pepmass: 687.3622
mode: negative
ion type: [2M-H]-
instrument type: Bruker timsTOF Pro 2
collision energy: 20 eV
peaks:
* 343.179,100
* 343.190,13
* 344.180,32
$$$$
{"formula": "C18H24N4O3", "precursor_ion": "C36H47N8O6-"}
